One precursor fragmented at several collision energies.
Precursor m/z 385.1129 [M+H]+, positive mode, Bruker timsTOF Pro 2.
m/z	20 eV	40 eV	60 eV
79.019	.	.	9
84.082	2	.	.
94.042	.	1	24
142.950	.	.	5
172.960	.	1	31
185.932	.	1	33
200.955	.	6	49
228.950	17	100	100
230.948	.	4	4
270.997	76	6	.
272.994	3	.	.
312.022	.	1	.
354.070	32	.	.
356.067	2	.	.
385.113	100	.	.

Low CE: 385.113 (C17H26BrN2O3+) most intense. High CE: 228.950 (C8H6BrO3+) most intense.
From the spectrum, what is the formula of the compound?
C17H25BrN2O3
Identify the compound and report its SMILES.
CCCOc1c(Br)cc(C(=O)N2CCCC(NC)C2)cc1OC
